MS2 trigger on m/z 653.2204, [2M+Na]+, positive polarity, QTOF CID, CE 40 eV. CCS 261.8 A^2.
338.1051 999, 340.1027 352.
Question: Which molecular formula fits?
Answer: C14H19ClFN3O2
